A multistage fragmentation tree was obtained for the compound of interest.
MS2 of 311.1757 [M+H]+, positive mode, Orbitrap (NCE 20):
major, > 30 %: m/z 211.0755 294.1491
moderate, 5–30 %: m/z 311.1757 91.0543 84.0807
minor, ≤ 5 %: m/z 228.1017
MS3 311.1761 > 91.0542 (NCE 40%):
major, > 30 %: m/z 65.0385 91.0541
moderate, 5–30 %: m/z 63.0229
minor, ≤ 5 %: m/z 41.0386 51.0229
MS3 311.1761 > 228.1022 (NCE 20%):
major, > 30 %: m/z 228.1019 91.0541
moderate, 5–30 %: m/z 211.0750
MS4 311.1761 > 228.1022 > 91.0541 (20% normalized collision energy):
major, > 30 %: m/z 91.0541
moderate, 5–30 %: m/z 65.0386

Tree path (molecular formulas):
C19H23N2O2+ -(C12H16N2O2)-> C7H7+
C19H23N2O2+ -(C5H9N)-> C14H14NO2+ -(C7H7NO2)-> C7H7+
formula: C19H22N2O2
smiles: NC1(CNC(=O)c2ccc(OCc3ccccc3)cc2)CCC1
